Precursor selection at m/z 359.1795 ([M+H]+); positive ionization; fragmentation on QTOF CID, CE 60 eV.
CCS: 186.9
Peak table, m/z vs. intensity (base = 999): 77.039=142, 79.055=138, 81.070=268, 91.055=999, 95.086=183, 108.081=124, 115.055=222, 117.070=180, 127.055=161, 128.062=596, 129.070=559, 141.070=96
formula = C20H26N2O2S
smiles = N#CC1(CS(=O)(=O)N2CC(c3ccccc3)C3(CCC3)C2)CCCC1
